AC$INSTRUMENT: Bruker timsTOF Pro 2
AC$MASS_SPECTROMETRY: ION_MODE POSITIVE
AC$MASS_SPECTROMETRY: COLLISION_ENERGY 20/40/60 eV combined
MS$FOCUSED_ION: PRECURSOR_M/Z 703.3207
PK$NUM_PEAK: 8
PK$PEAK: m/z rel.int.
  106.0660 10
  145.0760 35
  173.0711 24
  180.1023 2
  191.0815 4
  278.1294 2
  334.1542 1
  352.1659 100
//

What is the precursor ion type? [2M+H]+. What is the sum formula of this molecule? C20H21N3O3. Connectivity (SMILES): C(c1ccc(NC(=O)Cc2nn(C)c3ccccc23)cc1)C(C)C(=O)O.
